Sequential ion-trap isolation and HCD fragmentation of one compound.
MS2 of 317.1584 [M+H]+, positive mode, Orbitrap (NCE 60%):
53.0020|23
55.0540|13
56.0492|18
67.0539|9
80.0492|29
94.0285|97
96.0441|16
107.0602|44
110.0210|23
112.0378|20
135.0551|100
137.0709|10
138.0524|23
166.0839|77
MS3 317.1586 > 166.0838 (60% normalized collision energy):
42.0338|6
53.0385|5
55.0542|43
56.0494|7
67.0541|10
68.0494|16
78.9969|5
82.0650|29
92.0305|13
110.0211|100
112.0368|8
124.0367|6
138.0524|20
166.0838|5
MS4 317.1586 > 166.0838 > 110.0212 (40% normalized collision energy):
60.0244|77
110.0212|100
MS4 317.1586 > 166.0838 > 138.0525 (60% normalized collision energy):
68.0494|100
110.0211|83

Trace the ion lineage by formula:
C14H20F3N4O+ -(C7H9N3O)-> C7H11F3N+ -(C4H8)-> C3H3F3N+
C14H20F3N4O+ -(C7H9N3O)-> C7H11F3N+ -(C2H4)-> C5H7F3N+
Question: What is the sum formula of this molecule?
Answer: C14H19F3N4O
Question: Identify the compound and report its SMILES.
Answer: Cc1ncc(C(=O)NC2CCCN(CC(F)(F)F)C2)c(C)n1
